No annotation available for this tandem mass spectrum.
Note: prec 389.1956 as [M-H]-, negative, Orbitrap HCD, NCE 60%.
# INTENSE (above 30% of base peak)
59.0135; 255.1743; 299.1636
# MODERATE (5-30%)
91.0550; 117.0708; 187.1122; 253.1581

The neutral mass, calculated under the [M-H]- assumption, is 389.1956 + 1.0073 = 390.2029 Da.
My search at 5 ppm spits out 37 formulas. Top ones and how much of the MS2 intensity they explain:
C15H27FN6O5 +0.5 ppm, 100%
C18H26N6O4 +3.4 ppm, 100%
C22H30O6 -3.5 ppm, 100%
Fragment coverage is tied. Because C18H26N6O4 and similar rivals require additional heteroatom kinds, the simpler C22H30O6 is chosen (-3.5 ppm; RDBE 8).
The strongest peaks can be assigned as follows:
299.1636 C19H23O3-, loss of C3H6O3
255.1743 C18H23O-, loss of C4H6O5
253.1581 C18H21O-, loss of C4H8O5
187.1122 C13H15O-, loss of C9H14O5
117.0708 C9H9-, loss of C13H20O6
91.0550 C7H7-, loss of C15H22O6
59.0135 C2H3O2-, loss of C20H26O4; acetate or sugar cross-ring ion
Biosynthetic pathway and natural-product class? Terpenoids > Diterpenoids
Everything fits c1cc(CCC2(C)C(C)CCC3(CO)C(C(=O)O)=CC(OC(C)=O)CC32)co1, a C22H30O6 molecule.
